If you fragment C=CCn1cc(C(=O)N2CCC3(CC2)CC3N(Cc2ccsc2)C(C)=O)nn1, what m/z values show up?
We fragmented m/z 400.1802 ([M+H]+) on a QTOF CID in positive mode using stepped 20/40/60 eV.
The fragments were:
82.065/5 "C5H8N+"
97.011/100 "C5H5S+"
99.007/5
108.081/24 "C7H10N+"
110.061/10 "C6H8NO+"
126.038/8 "C6H8NS+"
136.051/6 "C6H6N3O+"
165.078/5 "C7H9N4O+"
217.134/6
243.124/6 "C13H15N4O+"
358.169/7 "C18H24N5OS+"
400.180/51 "C20H26N5O2S+"
CCS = 196.1
